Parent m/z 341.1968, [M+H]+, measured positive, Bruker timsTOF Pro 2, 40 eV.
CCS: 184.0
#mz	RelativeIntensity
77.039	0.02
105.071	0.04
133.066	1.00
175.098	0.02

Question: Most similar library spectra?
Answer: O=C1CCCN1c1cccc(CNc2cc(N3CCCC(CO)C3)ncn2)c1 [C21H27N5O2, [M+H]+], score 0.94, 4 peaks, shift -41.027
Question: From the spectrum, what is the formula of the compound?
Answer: C19H24N4O2
Question: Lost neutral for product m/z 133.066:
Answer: C10H16N4O
Question: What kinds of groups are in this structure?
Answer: methoxy, tertiary amine, benzene ring, pyrrolidine
Question: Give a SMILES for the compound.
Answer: COC1CC(c2nc(C3CC3)n[nH]2)N(Cc2ccc3c(c2)CCO3)C1
